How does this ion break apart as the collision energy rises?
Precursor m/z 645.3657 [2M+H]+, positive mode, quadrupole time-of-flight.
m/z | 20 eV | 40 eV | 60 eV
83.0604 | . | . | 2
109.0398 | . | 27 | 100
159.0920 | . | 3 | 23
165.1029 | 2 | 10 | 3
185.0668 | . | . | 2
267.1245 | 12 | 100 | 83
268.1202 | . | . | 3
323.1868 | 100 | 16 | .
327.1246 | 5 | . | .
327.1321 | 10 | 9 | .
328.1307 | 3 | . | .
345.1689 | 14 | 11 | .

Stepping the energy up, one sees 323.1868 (C19H23N4O+) lose its lead to 109.0398 (C5H5N2O+).
Fragments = 323.1868 C19H23N4O+, 267.1245 C15H15N4O+, 165.1029 C9H13N2O+, 159.0920 C10H11N2+, 109.0398 C5H5N2O+
Formula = C19H22N4O
Smiles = Cc1c(C(=O)NC2(c3cccc(C#N)c3)CC2)cnn1C(C)(C)C
